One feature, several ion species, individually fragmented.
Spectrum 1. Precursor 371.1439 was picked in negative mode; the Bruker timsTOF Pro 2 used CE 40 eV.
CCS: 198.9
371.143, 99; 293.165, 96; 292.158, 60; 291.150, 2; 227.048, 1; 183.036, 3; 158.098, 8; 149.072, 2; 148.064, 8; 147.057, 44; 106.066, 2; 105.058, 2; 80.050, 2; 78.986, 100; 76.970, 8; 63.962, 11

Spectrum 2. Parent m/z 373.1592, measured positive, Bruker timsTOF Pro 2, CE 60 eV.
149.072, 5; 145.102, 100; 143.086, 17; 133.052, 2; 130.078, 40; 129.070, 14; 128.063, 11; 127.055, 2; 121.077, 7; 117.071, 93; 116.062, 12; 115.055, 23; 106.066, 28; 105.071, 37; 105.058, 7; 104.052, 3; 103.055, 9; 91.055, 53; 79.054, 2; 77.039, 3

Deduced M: 372.1512 from 371.1439 as [M-H]-, 372.1519 from 373.1592 as [M+H]+.
Q: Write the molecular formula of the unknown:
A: C20H24N2O3S
Q: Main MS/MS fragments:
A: from the [M-H]- precursor, 293.165 C19H21N2O-; 292.158 C19H20N2O-; 147.057 C8H7N2O-; 78.986 CH3O2S-; 63.962 O2S-
Q: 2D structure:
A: Cc1ccc(C(=O)NC2CC(C)(C)c3ccccc32)cc1NS(C)(=O)=O
